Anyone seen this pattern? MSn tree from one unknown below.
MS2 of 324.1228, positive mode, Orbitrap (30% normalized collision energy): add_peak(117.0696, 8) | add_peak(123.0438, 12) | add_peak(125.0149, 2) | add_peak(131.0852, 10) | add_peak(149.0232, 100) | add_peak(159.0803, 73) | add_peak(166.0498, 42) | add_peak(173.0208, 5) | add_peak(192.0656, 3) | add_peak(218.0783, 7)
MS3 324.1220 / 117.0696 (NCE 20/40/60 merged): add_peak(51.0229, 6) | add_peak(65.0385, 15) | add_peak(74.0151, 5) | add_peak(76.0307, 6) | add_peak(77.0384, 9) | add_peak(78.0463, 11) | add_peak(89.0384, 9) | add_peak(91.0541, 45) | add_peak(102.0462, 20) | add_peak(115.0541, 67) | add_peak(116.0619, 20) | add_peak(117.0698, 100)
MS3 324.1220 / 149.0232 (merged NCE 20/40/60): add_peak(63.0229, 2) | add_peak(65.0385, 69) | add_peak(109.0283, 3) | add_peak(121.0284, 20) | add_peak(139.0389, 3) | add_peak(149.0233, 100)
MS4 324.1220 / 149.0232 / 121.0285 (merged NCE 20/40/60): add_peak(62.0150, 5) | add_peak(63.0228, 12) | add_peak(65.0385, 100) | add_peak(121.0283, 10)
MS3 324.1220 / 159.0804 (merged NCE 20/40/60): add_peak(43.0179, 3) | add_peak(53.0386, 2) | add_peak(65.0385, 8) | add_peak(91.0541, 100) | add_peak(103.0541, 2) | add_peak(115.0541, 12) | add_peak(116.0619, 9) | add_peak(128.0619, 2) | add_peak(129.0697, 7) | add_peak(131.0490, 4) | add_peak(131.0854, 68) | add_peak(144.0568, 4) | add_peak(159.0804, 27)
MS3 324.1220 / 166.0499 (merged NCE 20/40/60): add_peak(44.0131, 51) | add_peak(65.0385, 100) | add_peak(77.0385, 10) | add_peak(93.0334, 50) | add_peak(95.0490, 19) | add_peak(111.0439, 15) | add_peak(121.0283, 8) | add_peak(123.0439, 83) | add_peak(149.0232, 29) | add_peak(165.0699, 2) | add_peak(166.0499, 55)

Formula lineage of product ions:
C19H18NO4+, minus C10H9NO4 gives C9H9+
C19H18NO4+, minus C11H13NO gives C8H5O3+, minus CO gives C7H5O2+
C19H18NO4+, minus C8H7NO3 gives C11H11O+
C19H18NO4+, minus C11H10O gives C8H8NO3+
What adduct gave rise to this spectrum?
[M+H]+
Molecular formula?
C19H17NO4
Molecular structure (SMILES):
CC(Cc1cc2ccccc2o1)NC(=O)c1ccc2c(c1)OCO2
